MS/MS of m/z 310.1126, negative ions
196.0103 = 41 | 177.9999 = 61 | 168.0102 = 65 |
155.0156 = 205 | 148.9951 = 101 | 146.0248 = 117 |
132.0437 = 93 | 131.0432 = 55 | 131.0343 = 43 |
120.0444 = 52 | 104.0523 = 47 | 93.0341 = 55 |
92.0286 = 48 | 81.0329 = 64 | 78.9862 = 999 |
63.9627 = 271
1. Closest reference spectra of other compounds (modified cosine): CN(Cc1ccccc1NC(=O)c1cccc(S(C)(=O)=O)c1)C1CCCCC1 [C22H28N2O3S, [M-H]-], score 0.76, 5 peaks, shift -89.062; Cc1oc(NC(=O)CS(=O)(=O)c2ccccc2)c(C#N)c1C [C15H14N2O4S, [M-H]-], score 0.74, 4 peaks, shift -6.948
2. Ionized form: [M-H]-
3. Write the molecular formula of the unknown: C15H21NO4S
4. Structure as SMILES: CC1(C(=O)NCc2cccc(S(C)(=O)=O)c2)CCOCC1
5. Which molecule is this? N-[(3-methanesulfonylphenyl)methyl]-4-methyloxane-4-carboxamide
6. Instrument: Bruker timsTOF Pro 2
7. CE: 60 eV
8. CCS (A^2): 172.5
